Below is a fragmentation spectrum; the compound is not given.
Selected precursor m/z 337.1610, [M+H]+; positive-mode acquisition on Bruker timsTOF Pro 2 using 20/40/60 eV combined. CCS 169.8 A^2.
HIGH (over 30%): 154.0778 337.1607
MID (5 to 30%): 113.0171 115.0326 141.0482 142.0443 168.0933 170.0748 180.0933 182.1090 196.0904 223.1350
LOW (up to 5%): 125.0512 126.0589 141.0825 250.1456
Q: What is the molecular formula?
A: C15H21FN6S
Q: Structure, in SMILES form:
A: CCc1nsc(N2CCCN(c3ncnc(CC)c3F)CC2)n1
